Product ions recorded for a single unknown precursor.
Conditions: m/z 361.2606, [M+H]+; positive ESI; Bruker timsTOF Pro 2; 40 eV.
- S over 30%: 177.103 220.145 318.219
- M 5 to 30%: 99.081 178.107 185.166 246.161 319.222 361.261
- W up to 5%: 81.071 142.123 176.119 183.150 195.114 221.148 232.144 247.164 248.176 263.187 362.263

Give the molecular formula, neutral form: C20H32N4O2. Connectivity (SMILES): C1CCCCC1c1cc(C(=O)N2CCN(CC3CCOCC3)CC2)[nH]n1. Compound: 1-(3-cyclohexyl-1H-pyrazole-5-carbonyl)-4-[(oxan-4-yl)methyl]piperazine.
